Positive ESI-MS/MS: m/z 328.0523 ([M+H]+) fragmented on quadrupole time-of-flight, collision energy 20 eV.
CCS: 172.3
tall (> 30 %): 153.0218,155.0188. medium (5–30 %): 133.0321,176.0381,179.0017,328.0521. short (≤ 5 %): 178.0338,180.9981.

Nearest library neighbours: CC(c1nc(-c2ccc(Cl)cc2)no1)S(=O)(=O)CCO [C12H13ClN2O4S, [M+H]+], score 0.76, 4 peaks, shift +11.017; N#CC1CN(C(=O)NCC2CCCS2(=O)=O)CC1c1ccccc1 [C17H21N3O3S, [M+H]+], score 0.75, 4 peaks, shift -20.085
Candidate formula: C13H14ClN3O3S
Predicted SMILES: c1(Cl)cccc(-c2noc(NCC3CCS(=O)(=O)C3)n2)c1
